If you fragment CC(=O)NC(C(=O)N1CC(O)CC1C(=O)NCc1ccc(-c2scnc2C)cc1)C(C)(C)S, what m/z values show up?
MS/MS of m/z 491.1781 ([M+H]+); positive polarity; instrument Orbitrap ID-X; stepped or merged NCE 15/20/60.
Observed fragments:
big peaks: 188.0530, 318.1274, 86.0599
mid-size peaks: 205.0797, 68.0493, 319.1303
small peaks: 189.0562, 104.0527, 146.0634, 70.0649
